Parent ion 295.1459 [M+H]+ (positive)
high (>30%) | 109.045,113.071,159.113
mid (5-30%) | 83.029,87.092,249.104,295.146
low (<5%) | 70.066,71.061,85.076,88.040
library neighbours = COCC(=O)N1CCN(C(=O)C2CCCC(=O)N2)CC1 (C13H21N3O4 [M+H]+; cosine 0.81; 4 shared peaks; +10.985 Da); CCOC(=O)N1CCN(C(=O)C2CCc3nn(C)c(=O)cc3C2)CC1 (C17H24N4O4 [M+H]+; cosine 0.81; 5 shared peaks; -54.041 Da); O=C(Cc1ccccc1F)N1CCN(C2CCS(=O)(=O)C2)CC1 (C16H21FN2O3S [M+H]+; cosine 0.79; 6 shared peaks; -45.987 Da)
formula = C15H19FN2O3
fragments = 249.104 C13H14FN2O2+; 159.113 C7H15N2O2+; 113.071 C5H9N2O+; 109.045 C7H6F+; 87.092 C4H11N2+
smiles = CCOC(=O)N1CCN(C(=O)Cc2ccccc2F)CC1
instrument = Bruker timsTOF Pro 2
collision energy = 20/40/60 eV combined
ccs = 169.0
